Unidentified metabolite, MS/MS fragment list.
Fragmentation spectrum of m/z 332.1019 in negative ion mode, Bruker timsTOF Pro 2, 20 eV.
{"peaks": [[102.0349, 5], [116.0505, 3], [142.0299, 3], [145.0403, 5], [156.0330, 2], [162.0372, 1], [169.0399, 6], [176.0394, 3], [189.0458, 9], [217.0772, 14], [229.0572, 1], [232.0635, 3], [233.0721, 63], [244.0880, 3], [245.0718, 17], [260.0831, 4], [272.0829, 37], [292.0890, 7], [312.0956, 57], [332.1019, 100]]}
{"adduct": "[M-H]-", "neutral_losses": "FH (hydrogen fluoride) to 312.0956", "formula": "C17H14F3N3O", "smiles": "N#Cc1ccccc1CNc1ccccc1C(=O)NCC(F)(F)F"}
